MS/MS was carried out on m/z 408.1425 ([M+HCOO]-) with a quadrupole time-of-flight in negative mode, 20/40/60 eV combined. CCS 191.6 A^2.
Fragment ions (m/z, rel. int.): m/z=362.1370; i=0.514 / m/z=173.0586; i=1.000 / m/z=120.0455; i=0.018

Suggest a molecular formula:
C20H20F3NO2
Determine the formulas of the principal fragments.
362.1370 C20H19F3NO2-, 173.0586 C9H8F3-
Deduced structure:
CC1COc2ccccc2C1NC(=O)Cc1cccc(CC(F)(F)F)c1
Known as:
N-(3-methyl-3,4-dihydro-2H-1-benzopyran-4-yl)-2-[3-(2,2,2-trifluoroethyl)phenyl]acetamide
